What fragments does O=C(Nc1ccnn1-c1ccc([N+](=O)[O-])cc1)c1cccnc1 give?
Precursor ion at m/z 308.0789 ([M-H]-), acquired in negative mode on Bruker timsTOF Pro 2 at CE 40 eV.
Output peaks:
big peaks:
138.020 / 172.051 [C9H6N3O-] / 202.049
mid-size peaks:
183.044 / 186.030 [C9H4N3O2-] / 229.036 [C10H5N4O3-] / 259.062 / 262.084 [C15H10N4O-]
Collision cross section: 178.3
